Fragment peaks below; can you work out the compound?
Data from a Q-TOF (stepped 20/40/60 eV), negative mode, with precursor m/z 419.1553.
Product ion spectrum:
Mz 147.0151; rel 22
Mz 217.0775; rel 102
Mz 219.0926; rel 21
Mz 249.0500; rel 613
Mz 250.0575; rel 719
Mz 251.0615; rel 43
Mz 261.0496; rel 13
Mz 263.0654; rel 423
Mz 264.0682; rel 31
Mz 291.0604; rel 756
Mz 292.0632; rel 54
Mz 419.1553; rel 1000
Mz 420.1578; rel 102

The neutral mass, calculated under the [M-H]- assumption, is 419.1553 + 1.0073 = 420.1626 Da.
Of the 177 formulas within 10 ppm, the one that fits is C23H24N4O2S (+1.4 ppm, RDBE 14).
How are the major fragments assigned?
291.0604 C17H11N2OS-, loss of C6H12N2O
263.0654 C16H11N2S-, loss of C7H12N2O2
250.0575 C15H10N2S-, loss of C8H13N2O2
249.0500 C15H9N2S-, loss of C8H14N2O2
217.0775 C15H9N2-, loss of C8H14N2O2S
Match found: C23H24N4O2S / NC(=O)C1CCN(C(=O)CSc2nc(-c3ccccc3)c(-c3ccccc3)[nH]2)CC1
